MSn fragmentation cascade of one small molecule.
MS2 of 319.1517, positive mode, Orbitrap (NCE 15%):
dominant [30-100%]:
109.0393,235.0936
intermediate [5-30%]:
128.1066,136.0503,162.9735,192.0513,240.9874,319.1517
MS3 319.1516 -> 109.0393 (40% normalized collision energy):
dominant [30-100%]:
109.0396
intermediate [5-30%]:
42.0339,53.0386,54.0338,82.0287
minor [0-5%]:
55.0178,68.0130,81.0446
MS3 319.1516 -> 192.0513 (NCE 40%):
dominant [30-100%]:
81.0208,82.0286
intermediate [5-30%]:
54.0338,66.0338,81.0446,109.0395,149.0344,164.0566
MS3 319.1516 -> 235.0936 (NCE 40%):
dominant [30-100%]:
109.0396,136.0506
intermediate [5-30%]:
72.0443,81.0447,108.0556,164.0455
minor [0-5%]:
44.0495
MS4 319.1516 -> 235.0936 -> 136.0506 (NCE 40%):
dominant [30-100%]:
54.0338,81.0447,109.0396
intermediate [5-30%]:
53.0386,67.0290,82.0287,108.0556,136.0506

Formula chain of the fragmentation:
C14H19N6O3+ -(C7H13NO)-> C7H6N5O2+
C14H19N6O3+ -(C5H8O)-> C9H11N6O2+
1. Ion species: [M+H]+
2. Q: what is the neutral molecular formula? C14H18N6O3
3. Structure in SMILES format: Cn1ncc2c(=O)n(CC(=O)N3CCOCC3C3CC3)nnc21
